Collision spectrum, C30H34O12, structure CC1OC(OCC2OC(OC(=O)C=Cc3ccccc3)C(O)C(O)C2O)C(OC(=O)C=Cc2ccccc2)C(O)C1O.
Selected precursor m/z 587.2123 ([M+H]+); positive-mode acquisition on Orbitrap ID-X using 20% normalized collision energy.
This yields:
>30%: 131.049 [C9H7O+],259.097 [C15H15O4+],277.108 [C15H17O5+] | <5%: 111.044 [C6H7O2+]
